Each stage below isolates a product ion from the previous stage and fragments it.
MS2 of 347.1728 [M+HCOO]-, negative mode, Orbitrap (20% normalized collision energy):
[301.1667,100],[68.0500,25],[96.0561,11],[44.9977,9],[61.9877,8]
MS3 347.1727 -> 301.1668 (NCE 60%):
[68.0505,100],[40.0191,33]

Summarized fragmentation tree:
C17H23N4O4- -(CH2O2)-> C16H21N4O2-
FORMULA: C16H22N4O2
SMILES: CCn1nncc1C(=O)NC(C)c1ccc(OC(C)C)cc1
